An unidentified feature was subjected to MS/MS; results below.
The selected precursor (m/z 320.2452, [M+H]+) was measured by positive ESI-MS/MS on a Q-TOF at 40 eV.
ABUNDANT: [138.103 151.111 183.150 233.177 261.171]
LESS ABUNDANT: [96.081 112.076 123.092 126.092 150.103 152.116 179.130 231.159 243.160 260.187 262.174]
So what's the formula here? C17H29N5O. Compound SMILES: Cc1cc(CN2CCC(C(=O)NC(C)C)CC2)nc(N(C)C)n1.
